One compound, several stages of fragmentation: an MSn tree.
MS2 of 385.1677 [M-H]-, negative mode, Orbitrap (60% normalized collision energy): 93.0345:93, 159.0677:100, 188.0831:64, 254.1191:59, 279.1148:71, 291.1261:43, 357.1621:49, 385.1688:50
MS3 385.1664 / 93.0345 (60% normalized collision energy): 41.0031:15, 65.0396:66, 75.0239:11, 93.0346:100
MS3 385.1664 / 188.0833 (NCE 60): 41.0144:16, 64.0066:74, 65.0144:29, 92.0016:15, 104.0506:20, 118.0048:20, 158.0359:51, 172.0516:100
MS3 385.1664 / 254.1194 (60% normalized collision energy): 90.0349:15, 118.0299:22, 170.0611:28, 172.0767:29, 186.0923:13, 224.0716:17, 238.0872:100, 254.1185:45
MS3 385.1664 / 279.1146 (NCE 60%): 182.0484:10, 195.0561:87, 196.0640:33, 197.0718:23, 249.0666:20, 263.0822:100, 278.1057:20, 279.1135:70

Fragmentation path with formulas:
C23H21N4O2-, minus C17H16N4O gives C6H5O-
C23H21N4O2-, minus C13H11NO gives C10H10N3O-
C23H21N4O2-, minus C6H6N2 gives C17H15N2O2-
formula	C23H22N4O2
smiles	CC1(C)CC(=O)C2=C(C1)Nc1nc(-c3ccccc3)nn1C2c1cccc(O)c1
